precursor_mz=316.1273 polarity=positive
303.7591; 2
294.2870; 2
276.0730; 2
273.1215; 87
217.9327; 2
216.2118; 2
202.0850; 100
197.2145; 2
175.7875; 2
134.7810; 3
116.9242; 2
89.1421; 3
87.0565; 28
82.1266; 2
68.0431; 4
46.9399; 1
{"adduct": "[M+H]+", "candidate_formulas": "C11H26ClN3OS2 (-1.8 ppm), C14H16F3N3O2 (+1.8 ppm), C11H17F4N3O3 (-1.8 ppm), C9H17N9O2S (-8.2 ppm), C9H14F5N7 (-9.7 ppm); 43 CHNOPSFCl formulas within 10 ppm", "formula": "C14H16F3N3O2", "fragments": "273.1215 C13H16F3N2O+; 202.0850 C10H11F3N+; 87.0565 C3H7N2O+", "groups": "amide, urea, benzene ring, trifluoromethyl", "smiles": "CC(NC(N)=O)C(=O)NC1CC1c1ccccc1C(F)(F)F", "instrument": "Bruker timsTOF Pro 2", "collision_energy": "20 eV", "ccs": "238.5"}
